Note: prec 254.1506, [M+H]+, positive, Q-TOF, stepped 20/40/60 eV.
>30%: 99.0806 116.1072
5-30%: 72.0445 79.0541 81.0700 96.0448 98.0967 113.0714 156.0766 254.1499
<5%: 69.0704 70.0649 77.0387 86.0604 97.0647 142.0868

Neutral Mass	253.1426
Candidate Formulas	C12H19N3O3 (+2.7 ppm), C7H20ClN7O (+6.1 ppm), C10H16FN7 (-7.1 ppm); 9 CHNOPSFCl formulas within 10 ppm
Formula	C12H19N3O3
Precursor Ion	C12H20N3O3+
Smiles	Cc1noc(C)c1NC(=O)NC(C)C1CCCO1
